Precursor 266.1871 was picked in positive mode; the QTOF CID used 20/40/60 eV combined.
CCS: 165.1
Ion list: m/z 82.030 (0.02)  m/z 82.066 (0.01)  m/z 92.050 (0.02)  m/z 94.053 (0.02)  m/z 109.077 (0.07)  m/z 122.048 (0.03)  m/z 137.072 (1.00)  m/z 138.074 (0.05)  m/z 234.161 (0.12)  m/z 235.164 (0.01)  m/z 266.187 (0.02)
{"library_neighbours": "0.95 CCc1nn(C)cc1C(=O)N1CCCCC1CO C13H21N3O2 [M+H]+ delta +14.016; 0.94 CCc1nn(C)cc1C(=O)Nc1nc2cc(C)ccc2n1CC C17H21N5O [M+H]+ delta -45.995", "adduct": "[M+H]+", "formula": "C14H23N3O2", "precursor_ion": "C14H24N3O2+", "smiles": "CCc1nn(C)cc1C(=O)N1CCC(C)(OC)CC1"}
